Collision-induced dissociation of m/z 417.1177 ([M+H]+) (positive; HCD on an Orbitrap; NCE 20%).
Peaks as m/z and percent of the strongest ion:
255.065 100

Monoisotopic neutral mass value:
416.1107
Formula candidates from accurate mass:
C15H18F6N4OS (-0.3 ppm), C21H20O9 (-0.7 ppm), C14H17FN6O8 (+3.0 ppm), C14H17F5N4O5 (-3.6 ppm), C17H22ClFN4O3S (+4.6 ppm); 118 CHNOPSFCl formulas within 5 ppm
Which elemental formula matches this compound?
C21H20O9
npclassifier:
Shikimates and Phenylpropanoids; Isoflavonoids
Record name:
Daidzin
Translate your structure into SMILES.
O=c1c(-c2ccc(O)cc2)coc2cc(OC3OC(CO)C(O)C(O)C3O)ccc12
Found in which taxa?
Glycine max, Pueraria montana, Trifolium pratense and others
